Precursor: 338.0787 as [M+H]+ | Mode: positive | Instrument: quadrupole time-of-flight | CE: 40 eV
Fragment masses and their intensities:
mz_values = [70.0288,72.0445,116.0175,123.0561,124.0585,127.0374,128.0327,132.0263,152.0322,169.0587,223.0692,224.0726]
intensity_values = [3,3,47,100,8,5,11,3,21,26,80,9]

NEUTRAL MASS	337.0708
PRECURSOR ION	C12H15F3N3O3S+
FRAGMENTS	223.0692 C8H10F3N2O2+, 169.0587 C5H8F3N2O+, 127.0374 C4H6F3O+
FORMULA	C12H14F3N3O3S
RDBE	6
GROUPS	thiazole, trifluoromethyl
NAME	4-methyl-3-(2-{3-[2-(2,2,2-trifluoroethoxy)ethyl]-1,2,4-oxadiazol-5-yl}ethyl)-2,3-dihydro-1,3-thiazol-2-one
SMILES	Cc1csc(=O)n1CCc1nc(CCOCC(F)(F)F)no1
